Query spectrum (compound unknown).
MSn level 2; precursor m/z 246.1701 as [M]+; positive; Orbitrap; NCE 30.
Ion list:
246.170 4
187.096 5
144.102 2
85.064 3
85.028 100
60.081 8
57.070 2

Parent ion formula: C12H24NO4+
Q: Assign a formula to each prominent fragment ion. 187.096 C9H15O4+; 85.028 C4H5O2+; 60.081 C3H10N+
Note: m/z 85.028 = C4H5O2+
Which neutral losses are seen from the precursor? C3H9N (trimethylamine) to 187.096
Any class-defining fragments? 85.028 = acylcarnitine marker, 60.081 = protonated trimethylamine, 57.070 = butyl cation
Which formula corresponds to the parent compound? C12H24NO4+
Chemotaxonomic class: Organonitrogen compounds / Quaternary ammonium salts
To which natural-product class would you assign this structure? Fatty acids > Fatty esters
Annotated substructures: carboxylic acid, ester, quaternary ammonium
Structure, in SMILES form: CC(C)CC(=O)OC(CC(=O)O)C[N+](C)(C)C
Library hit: isovaleryl-l-carnitine
Organisms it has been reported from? Panax ginseng
